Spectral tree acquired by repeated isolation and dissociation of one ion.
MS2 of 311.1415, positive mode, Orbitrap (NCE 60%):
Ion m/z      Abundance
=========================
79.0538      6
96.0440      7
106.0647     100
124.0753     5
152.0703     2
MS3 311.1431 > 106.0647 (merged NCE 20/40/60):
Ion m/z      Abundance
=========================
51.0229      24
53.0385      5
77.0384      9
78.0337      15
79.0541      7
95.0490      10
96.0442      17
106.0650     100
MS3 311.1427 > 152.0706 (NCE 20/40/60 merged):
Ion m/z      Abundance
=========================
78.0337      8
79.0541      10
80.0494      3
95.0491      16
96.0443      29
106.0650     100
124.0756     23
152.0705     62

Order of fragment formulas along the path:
C15H23N2O3S+ -(C8H15NO3S)-> C7H8N+
Adduct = [M+H]+
Formula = C15H22N2O3S
Smiles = CCc1cccnc1C(=O)N1CCCC(S(C)(=O)=O)CC1
